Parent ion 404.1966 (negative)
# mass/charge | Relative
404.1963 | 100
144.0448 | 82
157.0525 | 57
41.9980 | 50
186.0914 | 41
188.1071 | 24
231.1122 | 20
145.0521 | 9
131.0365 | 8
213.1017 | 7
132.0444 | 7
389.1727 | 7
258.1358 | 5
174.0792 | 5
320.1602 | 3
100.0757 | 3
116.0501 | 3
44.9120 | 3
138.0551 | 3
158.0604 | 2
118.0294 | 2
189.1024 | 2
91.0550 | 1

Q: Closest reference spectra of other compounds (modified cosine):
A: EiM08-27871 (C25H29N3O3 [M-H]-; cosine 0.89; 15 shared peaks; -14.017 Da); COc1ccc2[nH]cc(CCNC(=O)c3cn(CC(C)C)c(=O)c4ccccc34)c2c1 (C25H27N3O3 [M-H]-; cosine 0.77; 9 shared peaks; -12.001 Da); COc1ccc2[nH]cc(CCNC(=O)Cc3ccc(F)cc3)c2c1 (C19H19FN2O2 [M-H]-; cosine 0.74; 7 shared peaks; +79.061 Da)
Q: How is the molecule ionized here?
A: [M-H]-
Q: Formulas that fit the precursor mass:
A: C15H34F2N3O3PS (+3.0 ppm), C24H27N3O3 (-3.4 ppm), C14H30F3N5O3S (+4.3 ppm); 39 CHNOPSFCl formulas within 5 ppm
Q: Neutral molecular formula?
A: C24H27N3O3
Q: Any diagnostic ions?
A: 41.9980 = cyanate
Q: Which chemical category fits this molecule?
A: Organic acids and derivatives / Carboxylic acids and derivatives
Q: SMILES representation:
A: COc1ccc2[nH]cc(CCNC(=O)C(C(C)C)N3Cc4ccccc4C3=O)c2c1
Q: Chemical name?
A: EiM08-27874
Q: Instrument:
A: Orbitrap ID-X, MSn scans merged into one pseudo-MS2
Q: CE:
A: merged NCE 20/40/45/60
